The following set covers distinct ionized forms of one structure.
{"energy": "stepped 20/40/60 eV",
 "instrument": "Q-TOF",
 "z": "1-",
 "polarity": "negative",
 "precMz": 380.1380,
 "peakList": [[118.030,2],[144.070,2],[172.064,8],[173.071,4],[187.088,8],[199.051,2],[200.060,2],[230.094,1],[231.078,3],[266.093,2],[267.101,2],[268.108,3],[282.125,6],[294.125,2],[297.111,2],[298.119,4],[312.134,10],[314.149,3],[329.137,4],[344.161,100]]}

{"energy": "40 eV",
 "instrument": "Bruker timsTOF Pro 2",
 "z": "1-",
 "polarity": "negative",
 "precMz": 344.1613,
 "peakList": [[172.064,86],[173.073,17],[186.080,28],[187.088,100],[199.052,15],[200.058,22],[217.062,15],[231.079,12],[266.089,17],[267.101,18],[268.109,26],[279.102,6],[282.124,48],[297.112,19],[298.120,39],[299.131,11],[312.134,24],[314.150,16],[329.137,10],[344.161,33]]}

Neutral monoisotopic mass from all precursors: 345.1686 from 380.1380 as [M+Cl]-, 345.1686 from 344.1613 as [M-H]-.
{"formula": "C18H23N3O4", "fragments": "from the [M+Cl]- precursor, 344.161 C18H22N3O4-; 312.134 C17H18N3O3-; 282.125 C16H16N3O2-; 187.088 C11H11N2O-; 173.071 C10H9N2O-", "smiles": "COc1cccc(-c2nc(C(=O)N3CC(OC)CC3CO)c(C)[nH]2)c1"}
